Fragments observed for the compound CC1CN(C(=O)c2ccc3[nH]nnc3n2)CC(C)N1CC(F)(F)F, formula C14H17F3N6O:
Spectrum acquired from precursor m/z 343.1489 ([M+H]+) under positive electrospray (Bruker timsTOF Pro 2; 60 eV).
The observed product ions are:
Large, above 30% of base peak:
119.036 [C5H3N4+]; 119.024; 92.031 [C3H4F2N+]; 91.029
Medium, 5-30%:
140.069 [C5H9F3N+]; 124.038 [C4H5F3N+]; 120.063 [C5H8F2N+]; 112.037 [C3H5F3N+]; 110.021 [C3H3F3N+]
Small, below 5%:
160.052; 126.052 [C4H7F3N+]; 118.041
Collision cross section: 170.1
